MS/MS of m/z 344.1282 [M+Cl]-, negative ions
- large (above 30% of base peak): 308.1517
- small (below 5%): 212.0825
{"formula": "C17H19N5O", "fragments": "308.1517 C17H18N5O-", "smiles": "Cc1cc(C)n(CCC(=O)NN=Cc2c[nH]c3ccccc23)n1", "instrument": "Orbitrap ID-X", "collision_energy": "NCE 20%"}
